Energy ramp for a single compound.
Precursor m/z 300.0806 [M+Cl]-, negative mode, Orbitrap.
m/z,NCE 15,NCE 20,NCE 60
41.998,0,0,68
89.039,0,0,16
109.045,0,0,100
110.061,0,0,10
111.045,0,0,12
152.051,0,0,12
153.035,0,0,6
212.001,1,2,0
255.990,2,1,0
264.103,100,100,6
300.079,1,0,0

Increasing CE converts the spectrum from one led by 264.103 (C14H15FNO3-) to one led by 109.045 (C7H6F-).
Fragments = 264.103 C14H15FNO3-; 111.045 C6H7O2-; 110.061 C6H8NO-; 109.045 C7H6F-; 89.039 C7H5-; 41.998 CNO-
Formula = C14H16FNO3
Smiles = Cc1ccc(F)cc1C(=O)NC1CCC(C(=O)O)C1
